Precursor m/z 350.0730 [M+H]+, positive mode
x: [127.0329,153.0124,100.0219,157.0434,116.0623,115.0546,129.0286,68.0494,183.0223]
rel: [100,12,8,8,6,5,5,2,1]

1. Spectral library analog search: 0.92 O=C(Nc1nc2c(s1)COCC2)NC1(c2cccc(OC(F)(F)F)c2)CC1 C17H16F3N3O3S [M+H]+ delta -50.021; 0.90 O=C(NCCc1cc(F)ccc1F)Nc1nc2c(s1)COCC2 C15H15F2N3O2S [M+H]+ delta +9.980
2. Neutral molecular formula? C16H16ClN3O2S
3. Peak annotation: 157.0434 C6H9N2OS+, 153.0124 C6H5N2OS+, 127.0329 C5H7N2S+, 116.0623 C9H8+, 115.0546 C9H7+, 100.0219 C4H6NS+
4. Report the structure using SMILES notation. O=C(Nc1nc2c(s1)COCC2)NC1(c2cccc(Cl)c2)CC1
5. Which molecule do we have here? 3-[1-(3-chlorophenyl)cyclopropyl]-1-{4H,6H,7H-pyrano[4,3-d][1,3]thiazol-2-yl}urea
6. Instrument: Bruker timsTOF Pro 2
7. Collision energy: 60 eV
8. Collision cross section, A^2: 182.3
